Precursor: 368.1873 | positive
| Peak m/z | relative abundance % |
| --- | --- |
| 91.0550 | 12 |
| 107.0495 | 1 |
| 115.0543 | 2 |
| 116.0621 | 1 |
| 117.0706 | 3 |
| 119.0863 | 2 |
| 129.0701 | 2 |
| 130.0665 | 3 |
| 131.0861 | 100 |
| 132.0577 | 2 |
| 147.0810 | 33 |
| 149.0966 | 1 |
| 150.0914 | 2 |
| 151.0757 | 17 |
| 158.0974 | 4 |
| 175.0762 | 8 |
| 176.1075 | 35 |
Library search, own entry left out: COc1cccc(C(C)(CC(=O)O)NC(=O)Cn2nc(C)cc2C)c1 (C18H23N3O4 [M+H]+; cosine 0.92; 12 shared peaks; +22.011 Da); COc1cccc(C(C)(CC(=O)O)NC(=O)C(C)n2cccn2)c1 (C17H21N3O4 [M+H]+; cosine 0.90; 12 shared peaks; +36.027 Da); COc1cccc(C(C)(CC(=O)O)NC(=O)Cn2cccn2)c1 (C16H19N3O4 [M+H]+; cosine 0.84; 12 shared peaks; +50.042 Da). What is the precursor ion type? [M+H]+. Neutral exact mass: 367.1784. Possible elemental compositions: C17H28F3NO2S (+2.0 ppm), C22H26ClN3 (-4.1 ppm), C22H25NO4 (+4.5 ppm), C12H29N7O2S2 (-6.5 ppm), C15H27F6NS (+8.7 ppm); 50 CHNOPSFCl formulas within 10 ppm. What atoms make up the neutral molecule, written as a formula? C22H25NO4. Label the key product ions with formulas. 176.1075 C11H14NO+; 175.0762 C11H11O2+; 158.0974 C11H12N+; 151.0757 C9H11O2+; 147.0810 C10H11O+; 131.0861 C10H11+; 130.0665 C9H8N+; 91.0550 C7H7+. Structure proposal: O=C(NC(C)(CC(=O)O)c1cccc(OC)c1)C1CCCc2ccccc21. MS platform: Bruker timsTOF Pro 2. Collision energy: 40 eV. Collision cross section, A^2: 185.2.
